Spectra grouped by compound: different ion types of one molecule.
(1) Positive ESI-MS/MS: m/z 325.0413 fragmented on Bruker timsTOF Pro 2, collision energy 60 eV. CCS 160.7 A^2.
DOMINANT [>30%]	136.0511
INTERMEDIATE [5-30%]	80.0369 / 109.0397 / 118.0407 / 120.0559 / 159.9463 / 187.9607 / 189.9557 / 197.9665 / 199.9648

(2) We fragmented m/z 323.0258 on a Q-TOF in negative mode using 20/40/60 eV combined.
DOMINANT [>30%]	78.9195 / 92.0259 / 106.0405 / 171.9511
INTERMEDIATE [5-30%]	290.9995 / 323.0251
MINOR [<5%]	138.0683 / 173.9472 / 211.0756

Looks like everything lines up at 324.0340 from 325.0413 as [M+H]+; 324.0331 from 323.0258 as [M-H]- neutral.
Candidate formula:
C11H13BrN6O
Major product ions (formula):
from the [M+H]+ precursor, 197.9665 C6H5BrN3+, 136.0511 C6H6N3O+, 120.0559 C6H6N3+, 109.0397 C5H5N2O+, 80.0369 C4H4N2+
Structure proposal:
COC1CC(c2ncn[nH]2)N(c2ncncc2Br)C1
Molecule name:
5-bromo-4-[(2S,4R)-4-methoxy-2-(1H-1,2,4-triazol-5-yl)pyrrolidin-1-yl]pyrimidine
